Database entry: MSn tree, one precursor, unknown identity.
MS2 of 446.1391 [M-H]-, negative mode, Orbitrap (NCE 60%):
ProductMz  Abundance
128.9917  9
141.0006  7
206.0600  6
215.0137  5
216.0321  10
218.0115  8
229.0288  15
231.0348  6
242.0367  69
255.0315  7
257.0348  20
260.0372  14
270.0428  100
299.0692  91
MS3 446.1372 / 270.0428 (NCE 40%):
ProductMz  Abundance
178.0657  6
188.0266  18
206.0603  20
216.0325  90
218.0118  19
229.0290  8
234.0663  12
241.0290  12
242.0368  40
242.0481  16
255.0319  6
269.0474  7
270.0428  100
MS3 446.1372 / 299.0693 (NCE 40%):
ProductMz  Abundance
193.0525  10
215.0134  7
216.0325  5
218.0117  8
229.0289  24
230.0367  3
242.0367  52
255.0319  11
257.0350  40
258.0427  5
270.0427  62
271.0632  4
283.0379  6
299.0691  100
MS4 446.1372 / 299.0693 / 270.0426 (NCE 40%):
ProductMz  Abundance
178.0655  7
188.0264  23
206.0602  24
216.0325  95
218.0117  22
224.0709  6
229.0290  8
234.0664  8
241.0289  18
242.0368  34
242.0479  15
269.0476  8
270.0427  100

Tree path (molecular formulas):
C24H21ClN5O2-, minus C9H9NO gives C15H12ClN4O-, minus CH3N gives C14H9ClN3O-
Formula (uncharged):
C24H22ClN5O2
Inferred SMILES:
CCc1ccc(NC(=O)N2CCc3nc4cc(-c5ccccc5Cl)[nH]n4c(=O)c3C2)cc1
